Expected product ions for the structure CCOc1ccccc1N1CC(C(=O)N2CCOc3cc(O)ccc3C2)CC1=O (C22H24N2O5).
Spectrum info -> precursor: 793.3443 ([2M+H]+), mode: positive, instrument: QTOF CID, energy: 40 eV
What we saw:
mz,intensity
150.0922,165
248.0922,93
275.1399,62
397.1769,999
CCS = 269.5
